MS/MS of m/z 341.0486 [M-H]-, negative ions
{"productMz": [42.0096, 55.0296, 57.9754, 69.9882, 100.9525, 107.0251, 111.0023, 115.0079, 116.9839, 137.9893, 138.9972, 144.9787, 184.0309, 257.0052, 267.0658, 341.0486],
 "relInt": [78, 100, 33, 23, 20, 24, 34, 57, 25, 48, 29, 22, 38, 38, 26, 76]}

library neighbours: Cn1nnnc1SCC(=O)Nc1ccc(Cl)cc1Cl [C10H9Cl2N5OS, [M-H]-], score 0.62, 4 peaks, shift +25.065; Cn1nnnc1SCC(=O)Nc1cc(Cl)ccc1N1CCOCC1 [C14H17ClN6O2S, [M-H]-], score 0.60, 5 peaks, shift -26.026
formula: C11H14N6O3S2
smiles: CCOC(=O)c1sc(NC(=O)CSc2nnnn2C)nc1C
instrument: Orbitrap ID-X, MSn scans merged into one pseudo-MS2
collision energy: merged NCE 20/30/40/60
